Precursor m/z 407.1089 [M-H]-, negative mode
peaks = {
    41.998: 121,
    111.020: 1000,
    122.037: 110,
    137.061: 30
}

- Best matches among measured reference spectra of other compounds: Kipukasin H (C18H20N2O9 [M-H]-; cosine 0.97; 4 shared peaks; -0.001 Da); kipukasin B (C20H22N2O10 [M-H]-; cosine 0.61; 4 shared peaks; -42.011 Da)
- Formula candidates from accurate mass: C18H19F2N4O3P (-0.3 ppm), C13H27Cl2FN4O3S (-0.8 ppm), C18H20N2O9 (-1.7 ppm), C15H20N8O2S2 (+2.7 ppm), C19H24N2O4S2 (-3.9 ppm); 99 CHNOPSFCl formulas within 5 ppm
- Composition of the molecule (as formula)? C18H20N2O9
- Can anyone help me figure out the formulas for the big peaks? 137.061 C8H9O2-, 122.037 C7H6O2-, 111.020 C4H3N2O2-, 41.998 CNO-
- Natural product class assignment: Carbohydrates; Nucleosides
- Assigned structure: COc1cc(O)cc(C)c1C(=O)OC1C(CO)OC(n2ccc(=O)[nH]c2=O)C1O
- What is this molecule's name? Kipukasin I
- Which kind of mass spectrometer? Orbitrap ID-X
- Energy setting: NCE 60
